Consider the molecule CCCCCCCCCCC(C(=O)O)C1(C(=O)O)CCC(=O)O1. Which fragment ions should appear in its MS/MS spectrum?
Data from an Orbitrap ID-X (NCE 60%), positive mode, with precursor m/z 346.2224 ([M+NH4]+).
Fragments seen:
55.018|100.0 "C3H3O+"
55.054|17.5 "C4H7+"
57.070|9.7 "C4H9+"
67.054|10.3 "C5H7+"
69.070|22.1 "C5H9+"
79.054|9.4 "C6H7+"
81.070|9.5 "C6H9+"
93.070|13.1 "C7H9+"
95.085|9.7 "C7H11+"
